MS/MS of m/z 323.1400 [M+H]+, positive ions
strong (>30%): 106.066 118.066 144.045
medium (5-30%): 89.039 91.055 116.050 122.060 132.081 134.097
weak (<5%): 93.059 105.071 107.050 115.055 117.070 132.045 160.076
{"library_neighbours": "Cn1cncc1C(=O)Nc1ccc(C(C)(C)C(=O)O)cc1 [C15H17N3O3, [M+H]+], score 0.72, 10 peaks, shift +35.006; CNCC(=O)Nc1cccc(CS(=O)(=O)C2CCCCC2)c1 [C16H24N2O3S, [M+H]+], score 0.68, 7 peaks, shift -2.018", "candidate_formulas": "C19H18N2O3 (+3.0 ppm), C9H16F2N8O3 (+4.3 ppm), C19H18F4 (-5.4 ppm), C15H24ClFO4 (-6.2 ppm); 48 CHNOPSFCl formulas within 10 ppm", "formula": "C19H18N2O3", "fragments": "144.045 C9H6NO+, 134.097 C9H12N+, 132.081 C9H10N+, 118.066 C8H8N+, 106.066 C7H8N+", "smiles": "CC(Cc1ccc(NC(=O)c2cc3ccccc3[nH]2)cc1)C(=O)O", "name": "3-[4-(1H-indole-2-amido)phenyl]-2-methylpropanoic acid", "instrument": "Bruker timsTOF Pro 2", "collision_energy": "40 eV", "ccs": "175.5"}
